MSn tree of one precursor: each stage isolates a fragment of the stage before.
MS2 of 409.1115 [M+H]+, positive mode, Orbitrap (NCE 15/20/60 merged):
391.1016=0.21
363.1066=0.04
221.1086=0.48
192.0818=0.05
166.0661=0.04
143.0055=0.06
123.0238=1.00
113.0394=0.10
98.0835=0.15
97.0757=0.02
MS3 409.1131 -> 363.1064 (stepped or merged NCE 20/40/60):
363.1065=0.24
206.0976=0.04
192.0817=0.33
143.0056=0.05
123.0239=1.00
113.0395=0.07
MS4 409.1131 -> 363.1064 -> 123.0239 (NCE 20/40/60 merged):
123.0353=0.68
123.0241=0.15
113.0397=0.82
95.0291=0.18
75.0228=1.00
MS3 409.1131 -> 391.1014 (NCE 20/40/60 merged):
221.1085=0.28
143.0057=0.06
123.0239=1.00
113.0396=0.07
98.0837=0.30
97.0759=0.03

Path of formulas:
C20H20ClF2N2O3+ -(CH2O2)-> C19H18ClF2N2O+ -(C12H14ClFN2)-> C7H4FO+
C20H20ClF2N2O3+ -(H2O)-> C20H18ClF2N2O2+
formula: C20H19ClF2N2O3
smiles: O=C(c1ccc(F)cc1)N1CCCN(C(=O)C(O)c2ccc(Cl)cc2F)CC1
